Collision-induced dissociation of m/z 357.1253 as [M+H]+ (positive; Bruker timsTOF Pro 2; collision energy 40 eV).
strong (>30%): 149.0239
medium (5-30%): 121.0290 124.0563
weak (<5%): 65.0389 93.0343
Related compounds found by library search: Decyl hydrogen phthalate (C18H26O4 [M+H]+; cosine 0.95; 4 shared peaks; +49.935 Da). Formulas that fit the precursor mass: C13H25ClN2O5S (+2.1 ppm), C19H17FN2O4 (+2.2 ppm), C15H26Cl2O5 (+6.4 ppm), C19H18ClFN4 (-6.7 ppm), C9H21ClN8O3S (+9.7 ppm); 100 CHNOPSFCl formulas within 10 ppm. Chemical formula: C19H17FN2O4. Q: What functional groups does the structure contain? carboxylic acid, amide, lactam, benzene ring, aryl fluoride. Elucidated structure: CN(C(=O)c1ccc(C(=O)O)cc1)C1CCN(c2ccccc2F)C1=O.
